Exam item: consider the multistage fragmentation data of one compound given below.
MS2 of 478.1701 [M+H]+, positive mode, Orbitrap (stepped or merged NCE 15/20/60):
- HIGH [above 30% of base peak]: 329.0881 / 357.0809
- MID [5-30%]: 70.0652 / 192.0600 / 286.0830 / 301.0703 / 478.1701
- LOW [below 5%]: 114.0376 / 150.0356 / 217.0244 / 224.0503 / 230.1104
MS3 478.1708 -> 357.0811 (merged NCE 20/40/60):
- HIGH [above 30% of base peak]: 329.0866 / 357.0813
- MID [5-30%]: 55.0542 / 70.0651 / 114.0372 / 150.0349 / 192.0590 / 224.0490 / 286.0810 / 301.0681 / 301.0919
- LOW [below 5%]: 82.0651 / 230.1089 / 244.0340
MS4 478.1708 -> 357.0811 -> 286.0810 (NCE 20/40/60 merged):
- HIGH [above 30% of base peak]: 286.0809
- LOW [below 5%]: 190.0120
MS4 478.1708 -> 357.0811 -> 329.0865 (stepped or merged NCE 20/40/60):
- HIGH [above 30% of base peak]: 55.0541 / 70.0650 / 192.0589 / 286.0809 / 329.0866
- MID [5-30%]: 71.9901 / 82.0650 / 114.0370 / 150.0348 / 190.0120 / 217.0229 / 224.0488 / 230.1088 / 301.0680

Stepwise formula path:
C25H25FN5O2S+ -(C8H11N)-> C17H14FN4O2S+ -(CO)-> C16H14FN4OS+
Formula: C25H24FN5O2S
Smiles: O=C(Cn1nc(-c2ccc(F)cc2)c2sc(N3CCCC3)nc2c1=O)NCCc1ccccc1
